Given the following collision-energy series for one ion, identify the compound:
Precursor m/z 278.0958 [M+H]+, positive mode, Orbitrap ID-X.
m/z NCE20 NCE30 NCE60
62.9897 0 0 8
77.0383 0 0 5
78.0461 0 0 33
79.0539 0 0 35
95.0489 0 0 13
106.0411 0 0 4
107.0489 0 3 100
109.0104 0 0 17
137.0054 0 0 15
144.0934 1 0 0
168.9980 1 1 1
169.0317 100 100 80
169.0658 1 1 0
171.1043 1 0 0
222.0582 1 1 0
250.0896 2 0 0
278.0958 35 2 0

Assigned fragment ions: 169.0317 C8H9O2S+; 137.0054 C7H5OS+; 109.0104 C6H5S+; 79.0539 C6H7+; 78.0461 C6H6+. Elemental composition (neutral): C13H15N3O2S. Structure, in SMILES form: CS(=O)(=O)c1ccccc1Cn1cc(C2CC2)nn1.
